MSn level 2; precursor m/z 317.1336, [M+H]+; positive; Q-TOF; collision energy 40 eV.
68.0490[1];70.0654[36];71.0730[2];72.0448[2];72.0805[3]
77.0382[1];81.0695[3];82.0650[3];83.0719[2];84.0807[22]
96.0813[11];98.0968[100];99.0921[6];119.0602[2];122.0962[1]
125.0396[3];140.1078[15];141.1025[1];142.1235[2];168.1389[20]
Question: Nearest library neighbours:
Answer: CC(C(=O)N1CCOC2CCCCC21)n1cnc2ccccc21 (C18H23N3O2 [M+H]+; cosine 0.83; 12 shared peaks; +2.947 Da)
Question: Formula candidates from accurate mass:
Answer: C16H25ClO2S (-0.2 ppm), C14H21FN2O3S (+2.0 ppm), C15H22FO4P (+7.4 ppm); 51 CHNOPSFCl formulas within 10 ppm
Question: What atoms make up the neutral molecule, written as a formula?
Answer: C14H21FN2O3S
Question: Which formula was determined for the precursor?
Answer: C14H22FN2O3S+
Question: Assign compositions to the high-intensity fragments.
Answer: 99.0921 C5H11N2+, 98.0968 C6H12N+, 96.0813 C6H10N+, 84.0807 C5H10N+, 70.0654 C4H8N+
Question: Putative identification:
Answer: 4-fluoro-3-methoxy-N-methyl-N-(1-methylpiperidin-3-yl)benzene-1-sulfonamide
Question: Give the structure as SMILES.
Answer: O=S(=O)(c1ccc(F)c(OC)c1)N(C)C1CCCN(C)C1
